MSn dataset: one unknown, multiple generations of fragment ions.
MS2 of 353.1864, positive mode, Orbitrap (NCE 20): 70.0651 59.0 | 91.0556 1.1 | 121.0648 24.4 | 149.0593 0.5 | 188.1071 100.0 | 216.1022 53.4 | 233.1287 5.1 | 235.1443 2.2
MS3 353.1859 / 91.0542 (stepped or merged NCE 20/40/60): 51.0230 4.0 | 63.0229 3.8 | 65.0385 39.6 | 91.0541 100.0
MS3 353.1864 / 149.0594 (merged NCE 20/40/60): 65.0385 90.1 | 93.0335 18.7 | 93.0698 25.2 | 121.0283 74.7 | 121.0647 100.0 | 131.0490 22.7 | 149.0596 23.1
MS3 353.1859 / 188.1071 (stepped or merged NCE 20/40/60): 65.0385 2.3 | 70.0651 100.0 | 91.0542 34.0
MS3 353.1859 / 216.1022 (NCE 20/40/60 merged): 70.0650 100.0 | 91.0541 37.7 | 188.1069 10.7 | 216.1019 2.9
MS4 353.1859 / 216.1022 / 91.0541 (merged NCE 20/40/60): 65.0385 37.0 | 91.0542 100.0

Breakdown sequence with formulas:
C21H25N2O3+, minus C14H18N2O3 gives C7H7+
C21H25N2O3+, minus C12H16N2O gives C9H9O2+
C21H25N2O3+, minus C9H11NO2 gives C12H14NO+
C21H25N2O3+, minus C8H11NO gives C13H14NO2+, minus C6H7NO2 gives C7H7+
Determine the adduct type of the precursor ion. [M+H]+. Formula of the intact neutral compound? C21H24N2O3. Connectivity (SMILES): c1(O)cccc(C(C)NC(=O)C2CCCN2C(=O)Cc2ccccc2)c1.
